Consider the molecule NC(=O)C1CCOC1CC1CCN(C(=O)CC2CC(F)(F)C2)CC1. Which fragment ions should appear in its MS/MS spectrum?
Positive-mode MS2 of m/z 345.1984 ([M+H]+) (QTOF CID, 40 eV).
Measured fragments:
82.0658 (19)
93.0706 (15)
110.0972 (27)
178.1234 (21)
195.1494 (23)
196.1339 (100)
213.1599 (56)
222.1127 (14)
CCS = 176.6
